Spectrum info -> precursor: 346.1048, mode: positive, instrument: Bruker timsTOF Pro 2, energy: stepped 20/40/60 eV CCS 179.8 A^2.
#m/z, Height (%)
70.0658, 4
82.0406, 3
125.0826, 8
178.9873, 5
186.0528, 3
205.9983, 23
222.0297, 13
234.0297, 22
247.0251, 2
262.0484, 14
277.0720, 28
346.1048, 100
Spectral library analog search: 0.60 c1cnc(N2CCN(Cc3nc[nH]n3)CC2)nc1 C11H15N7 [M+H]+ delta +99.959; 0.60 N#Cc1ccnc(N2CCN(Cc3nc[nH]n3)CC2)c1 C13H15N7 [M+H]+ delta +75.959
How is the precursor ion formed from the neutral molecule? [M+H]+
Enter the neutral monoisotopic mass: 345.0968
Formula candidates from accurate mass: C9H21ClFN7S2 (+0.8 ppm), C14H15ClF3N5 (+2.1 ppm), C15H21FNO3PS (+3.3 ppm), C14H17F2N3O3S (+4.8 ppm), C13H19ClF3NO4 (+5.9 ppm); 78 CHNOPSFCl formulas within 10 ppm
Suggest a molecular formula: C14H15ClF3N5
Fragment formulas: 277.0720 C12H13ClF3N2+, 234.0297 C10H8ClF3N+, 205.9983 C8H4ClF3N+
Suggested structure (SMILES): N1(Cc2nc[nH]n2)CCN(c2ccc(C(F)(F)F)cc2Cl)CC1
